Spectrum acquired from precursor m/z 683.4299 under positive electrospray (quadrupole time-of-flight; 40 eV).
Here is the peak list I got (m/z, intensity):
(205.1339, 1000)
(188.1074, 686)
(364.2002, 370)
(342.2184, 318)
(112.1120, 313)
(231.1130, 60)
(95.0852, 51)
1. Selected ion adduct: [2M+H]+
2. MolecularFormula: C20H27N3O2
3. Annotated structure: O=C(NCc1cccc(NC(=O)C2CCC2)c1)NCC1CC=CCC1
